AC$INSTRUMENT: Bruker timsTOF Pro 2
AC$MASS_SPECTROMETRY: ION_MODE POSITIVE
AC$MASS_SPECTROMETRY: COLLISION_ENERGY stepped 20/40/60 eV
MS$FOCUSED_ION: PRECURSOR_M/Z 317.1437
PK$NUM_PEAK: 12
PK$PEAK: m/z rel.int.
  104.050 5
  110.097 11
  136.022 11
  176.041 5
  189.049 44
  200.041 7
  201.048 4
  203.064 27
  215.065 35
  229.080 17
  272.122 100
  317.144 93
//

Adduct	[M+H]+
Neutral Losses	CH3NO (formamide (or NH3 + CO)) to 272.122
Formula	C16H20N4OS
Groups	amide; tertiary amine; pyridine; piperidine; thiazole
Smiles	NC(=O)C(C)N1CCC(c2nc(-c3ccncc3)cs2)CC1
